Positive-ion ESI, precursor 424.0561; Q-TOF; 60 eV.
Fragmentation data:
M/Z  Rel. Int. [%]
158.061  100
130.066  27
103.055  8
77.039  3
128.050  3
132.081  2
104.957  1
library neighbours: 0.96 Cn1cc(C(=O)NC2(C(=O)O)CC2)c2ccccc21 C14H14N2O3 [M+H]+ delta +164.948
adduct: [M+H]+
neutral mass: 423.0478
candidate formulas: C18H18ClN3O3S2 (+2.4 ppm), C13H10ClF4N7O3 (+4.4 ppm), C11H19ClFN3O9S (-6.2 ppm); 277 CHNOPSFCl formulas within 10 ppm
formula: C18H18ClN3O3S2
precursor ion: C18H19ClN3O3S2+
rdbe: 11
smiles: Cn1cc(C(=O)N2CCN(S(=O)(=O)c3ccc(Cl)s3)CC2)c2ccccc21
name: 3-{4-[(5-chlorothiophen-2-yl)sulfonyl]piperazine-1-carbonyl}-1-methyl-1H-indole
